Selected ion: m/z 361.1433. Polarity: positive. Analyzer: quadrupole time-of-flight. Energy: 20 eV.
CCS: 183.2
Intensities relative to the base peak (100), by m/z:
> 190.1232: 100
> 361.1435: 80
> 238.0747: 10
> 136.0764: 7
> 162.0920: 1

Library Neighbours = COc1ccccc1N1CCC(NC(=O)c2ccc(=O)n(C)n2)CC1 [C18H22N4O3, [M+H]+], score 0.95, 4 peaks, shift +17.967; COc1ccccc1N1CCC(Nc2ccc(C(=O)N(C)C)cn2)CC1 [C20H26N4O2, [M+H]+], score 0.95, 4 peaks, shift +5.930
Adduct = [M+H]+
Candidate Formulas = C18H21ClN4O2 (+2.0 ppm), C10H19F3N6O5 (-2.4 ppm), C12H21F4N4O2P (+6.1 ppm), C13H19ClF2N8 (-8.1 ppm), C11H20N8O4S (+8.9 ppm); 94 CHNOPSFCl formulas within 10 ppm
Formula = C18H21ClN4O2
Smiles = COc1ccccc1N1CCC(Nc2ncc(C(N)=O)cc2Cl)CC1
